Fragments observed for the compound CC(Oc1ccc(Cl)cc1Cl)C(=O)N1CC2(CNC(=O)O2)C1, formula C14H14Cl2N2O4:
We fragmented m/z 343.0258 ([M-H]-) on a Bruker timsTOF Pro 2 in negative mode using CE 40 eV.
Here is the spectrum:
124.9800,0.09 (C6H2ClO-)
127.0513,0.02 (C5H7N2O2-)
160.9568,1.00 (C6H3Cl2O-)
214.9677,0.14 (C9H5Cl2O2-)
CCS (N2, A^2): 186.3
